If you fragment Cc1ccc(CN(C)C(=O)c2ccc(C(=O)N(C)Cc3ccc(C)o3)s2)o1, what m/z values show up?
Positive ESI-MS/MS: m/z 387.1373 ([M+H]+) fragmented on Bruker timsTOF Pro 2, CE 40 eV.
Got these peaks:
95.050 [999] | 110.990 [156] | 124.074 [21] | 168.012 [173] | 192.047 [70] | 199.053 [27] | 234.059 [48]
CCS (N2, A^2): 199.2
